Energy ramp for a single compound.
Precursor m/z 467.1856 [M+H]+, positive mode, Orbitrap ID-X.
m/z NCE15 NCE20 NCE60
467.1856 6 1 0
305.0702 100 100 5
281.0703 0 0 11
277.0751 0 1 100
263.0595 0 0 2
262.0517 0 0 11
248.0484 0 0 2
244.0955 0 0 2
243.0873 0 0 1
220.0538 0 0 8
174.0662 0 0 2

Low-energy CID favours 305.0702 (C13H13N4O3S+), whereas high-energy CID favours 277.0751 (C12H13N4O2S+).
{"fragments": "305.0702 C13H13N4O3S+; 277.0751 C12H13N4O2S+", "formula": "C23H26N6O3S", "smiles": "C1CN(C(=O)CSc2nc(C3CC3)nc3c2c(=O)n(C)c(=O)n3C)CCN1c1ccccc1"}
